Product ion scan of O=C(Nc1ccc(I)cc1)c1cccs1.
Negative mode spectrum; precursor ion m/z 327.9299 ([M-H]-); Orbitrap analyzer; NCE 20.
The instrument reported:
# medium (5-30%)
126.904 [I-], 243.926 [C7H3INO-]
# strong (above 30% of base peak)
82.995 [C4H3S-], 327.929 [C11H7INOS-]
